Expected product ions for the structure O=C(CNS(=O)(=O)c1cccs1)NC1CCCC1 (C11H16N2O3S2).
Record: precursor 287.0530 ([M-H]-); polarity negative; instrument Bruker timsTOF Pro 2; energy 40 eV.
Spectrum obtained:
| m/z | rel. int. | ion |
|---|---|---|
| 77.966 | 27 | NO2S- |
| 82.997 | 72 | C4H3S- |
| 84.082 | 4 | C5H10N- |
| 97.000 | 3 |  |
| 139.088 | 19 | C7H11N2O- |
| 146.959 | 20 | C4H3O2S2- |
| 161.969 | 100 | C4H4NO2S2- |
| 287.054 | 8 | C11H15N2O3S2- |
CCS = 166.5
